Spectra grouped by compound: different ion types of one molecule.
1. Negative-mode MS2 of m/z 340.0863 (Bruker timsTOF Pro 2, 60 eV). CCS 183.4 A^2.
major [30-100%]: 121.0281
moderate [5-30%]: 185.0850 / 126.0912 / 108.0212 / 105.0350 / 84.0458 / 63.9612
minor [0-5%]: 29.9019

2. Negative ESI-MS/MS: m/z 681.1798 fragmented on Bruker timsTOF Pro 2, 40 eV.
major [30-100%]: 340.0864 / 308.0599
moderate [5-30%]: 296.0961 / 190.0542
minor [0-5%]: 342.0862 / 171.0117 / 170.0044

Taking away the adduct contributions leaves 341.0936 from 340.0863 as [M-H]-; 341.0935 from 681.1798 as [2M-H]-.
Based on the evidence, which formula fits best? C15H19NO6S. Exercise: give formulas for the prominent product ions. from the [M-H]- precursor, 126.0912 C7H12NO-; 121.0281 C7H5O2-; 105.0350 C7H5O-; 84.0458 C4H6NO-; 63.9612 O2S-. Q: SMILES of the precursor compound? c1(S(=O)(=O)NC23CC2COC3(C)C)cc(C(=O)O)ccc1OC. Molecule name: 3-({2,2-dimethyl-3-oxabicyclo[3.1.0]hexan-1-yl}sulfamoyl)-4-methoxybenzoic acid.
